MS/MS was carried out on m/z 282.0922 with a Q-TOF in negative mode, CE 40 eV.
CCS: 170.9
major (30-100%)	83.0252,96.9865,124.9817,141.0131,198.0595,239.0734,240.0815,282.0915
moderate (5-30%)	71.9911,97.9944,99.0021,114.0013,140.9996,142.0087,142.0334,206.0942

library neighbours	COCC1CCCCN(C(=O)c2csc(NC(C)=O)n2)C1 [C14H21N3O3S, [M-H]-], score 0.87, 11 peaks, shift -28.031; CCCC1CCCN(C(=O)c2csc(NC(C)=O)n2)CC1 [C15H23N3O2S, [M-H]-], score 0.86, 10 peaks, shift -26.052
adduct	[M-H]-
candidate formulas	C12H14F5NO (-0.3 ppm), C10H11F2N7O (+0.6 ppm), C12H17N3O3S (+1.5 ppm), C9H15F2N3O5 (+5.3 ppm), C10H14FN7S (-7.3 ppm); 30 CHNOPSFCl formulas within 10 ppm
formula	C12H17N3O3S
fragments	240.0815 C10H14N3O2S-, 141.0131 C5H5N2OS-, 124.9817 C4HN2OS-
smiles	CC(=O)Nc1nc(C(=O)N2CCC(O)C2(C)C)cs1
